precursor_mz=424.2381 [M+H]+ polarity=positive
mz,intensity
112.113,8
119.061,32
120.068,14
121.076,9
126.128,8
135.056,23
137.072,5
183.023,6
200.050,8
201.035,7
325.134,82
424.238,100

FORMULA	C20H33N5O3S
FRAGMENTS	325.134 C14H21N4O3S+; 126.128 C8H16N+; 121.076 C7H9N2+; 120.068 C7H8N2+; 119.061 C7H7N2+; 112.113 C7H14N+
RDBE	7
SMILES	CC1CCN(CCNc2ccc(S(=O)(=O)NCCC3CC(=O)N(C)C3)cn2)CC1
INSTRUMENT	Bruker timsTOF Pro 2
COLLISION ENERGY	20/40/60 eV combined
CCS	194.4
